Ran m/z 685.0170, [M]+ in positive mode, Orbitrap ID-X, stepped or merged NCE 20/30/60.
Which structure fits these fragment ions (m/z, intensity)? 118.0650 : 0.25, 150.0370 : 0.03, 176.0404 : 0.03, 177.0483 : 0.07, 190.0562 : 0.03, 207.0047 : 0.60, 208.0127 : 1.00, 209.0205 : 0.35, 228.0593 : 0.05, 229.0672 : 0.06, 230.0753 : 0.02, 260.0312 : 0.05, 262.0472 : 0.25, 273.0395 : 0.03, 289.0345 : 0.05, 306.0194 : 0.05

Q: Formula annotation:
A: C22H22N8O8PS4+
Q: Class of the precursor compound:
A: Beta lactams
Q: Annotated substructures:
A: carboxylic acid, amide, lactam, aniline nitrogen, thioether, pyridine, thiazole
Q: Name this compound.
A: ceftaroline
Q: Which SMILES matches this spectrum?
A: CCON=C(C(=O)NC1C(=O)N2C(C(=O)O)=C(Sc3nc(-c4cc[n+](C)cc4)cs3)CSC12)c1nsc(NP(=O)(O)O)n1
